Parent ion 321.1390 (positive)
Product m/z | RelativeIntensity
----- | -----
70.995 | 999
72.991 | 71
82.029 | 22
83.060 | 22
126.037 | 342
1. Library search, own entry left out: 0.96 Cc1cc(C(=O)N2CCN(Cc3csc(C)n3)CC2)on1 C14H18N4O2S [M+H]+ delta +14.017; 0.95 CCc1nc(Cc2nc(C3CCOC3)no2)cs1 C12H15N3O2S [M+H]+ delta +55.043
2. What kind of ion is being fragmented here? [M+H]+
3. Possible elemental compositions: C9H19F3N4O5 (+3.0 ppm), C15H20N4O2S (+3.2 ppm), C12H19ClF2N6 (-3.3 ppm), C11H20N4O7 (-4.6 ppm); 48 CHNOPSFCl formulas within 10 ppm
4. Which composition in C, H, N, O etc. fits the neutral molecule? C15H20N4O2S
5. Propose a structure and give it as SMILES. CCc1nc(CN2CCN(C(=O)c3cc(C)no3)CC2)cs1
6. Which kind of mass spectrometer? Bruker timsTOF Pro 2
7. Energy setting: 60 eV
8. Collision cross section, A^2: 180.4
